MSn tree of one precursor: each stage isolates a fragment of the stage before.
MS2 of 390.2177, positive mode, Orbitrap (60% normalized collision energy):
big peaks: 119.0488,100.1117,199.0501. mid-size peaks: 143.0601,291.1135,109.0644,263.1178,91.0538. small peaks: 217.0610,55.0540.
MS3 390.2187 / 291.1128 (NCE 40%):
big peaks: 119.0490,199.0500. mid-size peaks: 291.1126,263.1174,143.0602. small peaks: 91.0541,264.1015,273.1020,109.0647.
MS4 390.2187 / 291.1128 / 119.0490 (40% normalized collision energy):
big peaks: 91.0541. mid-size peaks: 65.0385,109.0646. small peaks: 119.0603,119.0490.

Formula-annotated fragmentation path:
C24H28N3O2+, minus C6H13N gives C18H15N2O2+, minus C10H8N2O gives C8H7O+
What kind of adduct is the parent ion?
[M+H]+
What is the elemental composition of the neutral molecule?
C24H27N3O2
Output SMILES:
Cc1cccc(C(=O)Nc2c(C(=O)N3CCC(C)CC3)[nH]c3ccc(C)cc23)c1
